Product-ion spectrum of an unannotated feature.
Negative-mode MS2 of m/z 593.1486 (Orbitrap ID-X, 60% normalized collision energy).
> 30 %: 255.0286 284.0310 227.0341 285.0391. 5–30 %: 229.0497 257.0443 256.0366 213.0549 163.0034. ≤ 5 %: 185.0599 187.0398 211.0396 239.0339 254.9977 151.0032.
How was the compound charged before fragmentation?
[M-H]-
Composition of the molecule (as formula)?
C27H30O15
What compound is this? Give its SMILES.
c1(OC2OC(COC3OC(C)C(O)C(O)C3O)C(O)C(O)C2O)c(-c2ccc(O)cc2)oc2cc(O)cc(O)c2c1=O
